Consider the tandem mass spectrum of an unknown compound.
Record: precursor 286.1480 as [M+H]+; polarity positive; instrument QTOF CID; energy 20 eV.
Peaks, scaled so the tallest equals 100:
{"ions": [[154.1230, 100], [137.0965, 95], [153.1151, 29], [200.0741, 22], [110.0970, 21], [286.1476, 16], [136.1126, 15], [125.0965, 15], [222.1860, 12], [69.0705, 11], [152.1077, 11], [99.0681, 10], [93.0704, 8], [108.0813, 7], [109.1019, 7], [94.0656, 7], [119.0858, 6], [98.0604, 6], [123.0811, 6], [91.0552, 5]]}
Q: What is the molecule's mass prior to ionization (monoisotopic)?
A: 285.1399
Q: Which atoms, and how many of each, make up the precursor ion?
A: C14H24NO3S+
Q: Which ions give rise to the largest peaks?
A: 200.0741 C9H14NO2S+; 154.1230 C9H16NO+; 153.1151 C9H15NO+; 137.0965 C9H13O+; 110.0970 C7H12N+
Q: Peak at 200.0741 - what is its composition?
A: C9H14NO2S+
Q: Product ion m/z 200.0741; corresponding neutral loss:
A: C5H10O
Q: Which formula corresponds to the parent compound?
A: C14H23NO3S
Q: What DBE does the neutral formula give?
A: 4
Q: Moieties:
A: sulfonamide
Q: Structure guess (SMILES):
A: C1CCC1CS(=O)(=O)N1CC2(CCCO2)C1C1CC1
